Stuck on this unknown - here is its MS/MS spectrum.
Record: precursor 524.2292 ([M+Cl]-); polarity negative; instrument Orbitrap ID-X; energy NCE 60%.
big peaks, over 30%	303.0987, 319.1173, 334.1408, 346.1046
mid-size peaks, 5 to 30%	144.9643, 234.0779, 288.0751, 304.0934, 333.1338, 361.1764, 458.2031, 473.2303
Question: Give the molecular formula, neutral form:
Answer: C25H31N9O2
Question: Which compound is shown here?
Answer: golidocitinib
Question: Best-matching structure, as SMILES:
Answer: COc1nn(C)cc1Nc1nccc(-c2c[nH]c3c(NC(=O)C(C)N4CCN(C)CC4)cccc23)n1
